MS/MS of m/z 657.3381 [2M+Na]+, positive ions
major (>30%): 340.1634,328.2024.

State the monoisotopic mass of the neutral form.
317.1739
Formula:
C17H23N3O3
MS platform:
Bruker timsTOF Pro 2
Which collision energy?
20 eV
CCS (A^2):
248.0
